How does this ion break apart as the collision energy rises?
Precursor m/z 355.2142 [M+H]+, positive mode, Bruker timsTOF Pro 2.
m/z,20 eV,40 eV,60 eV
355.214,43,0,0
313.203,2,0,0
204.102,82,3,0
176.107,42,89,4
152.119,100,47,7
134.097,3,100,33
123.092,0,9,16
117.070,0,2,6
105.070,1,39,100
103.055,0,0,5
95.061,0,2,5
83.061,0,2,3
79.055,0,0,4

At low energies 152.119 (C8H14N3+) dominates the spectrum; 105.070 (C8H9+) does so at high energies.
List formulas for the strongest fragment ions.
204.102 C12H14NO2+, 176.107 C11H14NO+, 152.119 C8H14N3+, 134.097 C9H12N+, 123.092 C7H11N2+, 105.070 C8H9+
Assigned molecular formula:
C20H26N4O2
Molecular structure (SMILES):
CC(=O)N(CCc1ccccc1)CC(=O)N1CCC(c2nccn2C)C1
